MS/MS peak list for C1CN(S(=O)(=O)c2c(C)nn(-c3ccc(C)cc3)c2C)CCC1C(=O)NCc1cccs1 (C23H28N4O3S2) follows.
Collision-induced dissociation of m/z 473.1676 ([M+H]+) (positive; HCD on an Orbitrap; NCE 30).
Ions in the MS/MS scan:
97.0103:999 187.1229:160 249.0695:185 283.1272:48 287.0523:32 332.1434:56 360.1383:40
